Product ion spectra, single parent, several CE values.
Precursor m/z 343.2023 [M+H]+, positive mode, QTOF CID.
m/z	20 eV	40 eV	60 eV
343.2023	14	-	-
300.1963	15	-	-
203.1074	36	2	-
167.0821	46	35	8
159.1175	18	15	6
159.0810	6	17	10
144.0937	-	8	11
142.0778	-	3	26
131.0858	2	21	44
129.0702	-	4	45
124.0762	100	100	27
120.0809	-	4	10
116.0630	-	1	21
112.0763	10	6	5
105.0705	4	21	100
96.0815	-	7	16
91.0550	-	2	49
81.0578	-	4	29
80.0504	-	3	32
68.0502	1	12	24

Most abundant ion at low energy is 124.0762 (C7H10NO+); at high energy it is 105.0705 (C8H9+).
Q: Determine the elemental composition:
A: C20H26N2O3
Q: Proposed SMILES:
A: CCc1onc(C)c1CNC(=O)C1CCCOC1c1ccc(C)cc1
